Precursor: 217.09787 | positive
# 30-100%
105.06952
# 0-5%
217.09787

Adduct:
[M+H]+
If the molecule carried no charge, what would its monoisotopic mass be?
216.0899
Candidate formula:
C12H12N2O2
Annotate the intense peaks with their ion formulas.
105.06952 C8H9+
Connectivity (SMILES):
Cc1cccc(Cn2cc(C(=O)O)cn2)c1
What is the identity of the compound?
1-(3-methylbenzyl)-1H-pyrazole-4-carboxylic acid
Instrument:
Orbitrap ID-X
Which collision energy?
NCE 15%
